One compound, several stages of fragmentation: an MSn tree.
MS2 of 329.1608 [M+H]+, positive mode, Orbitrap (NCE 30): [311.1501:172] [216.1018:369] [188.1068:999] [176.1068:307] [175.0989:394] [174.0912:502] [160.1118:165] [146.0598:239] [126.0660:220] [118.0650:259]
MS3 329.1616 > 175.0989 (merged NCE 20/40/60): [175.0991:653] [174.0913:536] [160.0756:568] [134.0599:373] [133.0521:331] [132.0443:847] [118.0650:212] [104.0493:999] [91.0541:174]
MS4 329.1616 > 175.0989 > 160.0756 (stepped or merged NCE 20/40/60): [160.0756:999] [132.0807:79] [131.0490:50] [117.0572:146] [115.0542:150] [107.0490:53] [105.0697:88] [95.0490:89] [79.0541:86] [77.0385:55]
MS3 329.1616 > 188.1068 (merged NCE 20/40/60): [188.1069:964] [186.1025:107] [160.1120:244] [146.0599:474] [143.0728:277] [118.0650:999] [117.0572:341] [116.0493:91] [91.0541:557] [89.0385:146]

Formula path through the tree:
C17H21N4O3+ -(C5H7N3O2)-> C12H14NO+
{"formula": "C17H20N4O3", "smiles": "Cc1noc(CNC(=O)COc2cccc3c2ccn3C(C)C)n1"}
